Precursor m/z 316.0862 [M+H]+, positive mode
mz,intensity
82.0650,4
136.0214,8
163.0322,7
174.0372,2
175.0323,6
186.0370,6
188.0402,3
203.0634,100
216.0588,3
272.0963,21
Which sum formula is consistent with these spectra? C14H13N5O2S
Losses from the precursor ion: CO2 (carbon dioxide) to 272.0963
Substructure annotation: carboxylic acid; benzene ring; pyrrolidine; thiazole
Enter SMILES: O=C(O)c1cn(C2CCN(c3nc4ccccc4s3)C2)nn1
Instrument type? Orbitrap ID-X
Which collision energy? 20% (normalized)
